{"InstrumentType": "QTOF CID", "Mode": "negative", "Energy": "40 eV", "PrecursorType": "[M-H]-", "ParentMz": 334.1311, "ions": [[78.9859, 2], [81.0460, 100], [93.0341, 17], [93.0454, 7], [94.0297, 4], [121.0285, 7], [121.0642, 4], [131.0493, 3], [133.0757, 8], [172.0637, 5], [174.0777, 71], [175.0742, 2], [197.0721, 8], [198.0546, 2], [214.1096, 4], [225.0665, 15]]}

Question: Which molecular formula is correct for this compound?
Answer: C18H17N5O2
Question: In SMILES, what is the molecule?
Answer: O=C(NCc1nncn1C1CC1)c1ccccc1Oc1cccnc1
